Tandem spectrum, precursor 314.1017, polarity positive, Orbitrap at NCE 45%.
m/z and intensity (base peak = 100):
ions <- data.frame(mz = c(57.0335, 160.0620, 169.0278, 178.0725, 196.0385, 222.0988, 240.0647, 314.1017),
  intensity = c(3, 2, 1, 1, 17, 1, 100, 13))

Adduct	[M+H]+
Formula	C12H16ClN5O3
Smiles	OCC(O)Cn1cnc(Cl)c2nc(N3CCOCC3)nc1-2
